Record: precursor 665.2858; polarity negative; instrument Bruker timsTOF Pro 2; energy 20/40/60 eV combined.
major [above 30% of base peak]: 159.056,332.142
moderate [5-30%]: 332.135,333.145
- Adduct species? [2M-H]-
- What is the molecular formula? C20H19N3O2
- Assigned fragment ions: 332.142 C20H18N3O2-, 159.056 C9H7N2O-
- Inferred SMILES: O=C(Cc1n[nH]c(=O)c2ccccc12)Nc1cccc2c1CCCC2
- Compound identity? 2-(4-oxo-3,4-dihydrophthalazin-1-yl)-N-(5,6,7,8-tetrahydronaphthalen-1-yl)acetamide
